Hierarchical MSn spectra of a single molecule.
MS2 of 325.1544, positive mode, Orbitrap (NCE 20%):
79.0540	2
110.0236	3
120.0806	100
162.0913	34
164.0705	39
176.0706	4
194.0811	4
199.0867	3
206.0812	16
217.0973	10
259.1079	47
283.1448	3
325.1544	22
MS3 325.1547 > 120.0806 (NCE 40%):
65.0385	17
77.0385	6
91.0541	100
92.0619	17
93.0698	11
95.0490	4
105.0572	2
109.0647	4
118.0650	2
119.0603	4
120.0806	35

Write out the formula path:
C19H21N2O3+ -(C11H11NO3)-> C8H10N+
Adduct	[M+H]+
Formula	C19H20N2O3
Smiles	C1=CC2CC1C1C(=O)N(CN(C(C)=O)c3ccc(C)cc3)C(=O)C21
